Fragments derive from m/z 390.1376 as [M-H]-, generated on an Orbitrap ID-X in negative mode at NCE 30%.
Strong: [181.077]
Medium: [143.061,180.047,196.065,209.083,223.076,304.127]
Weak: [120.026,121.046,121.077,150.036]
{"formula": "C21H18FN5O2", "rdbe": "15", "groups": "amide; alcohol; benzene ring; pyridine; aryl fluoride", "smiles": "Cc1c(C(=O)NC(CO)c2ccc(F)cc2)nnn1-c1cccc2cnccc12"}
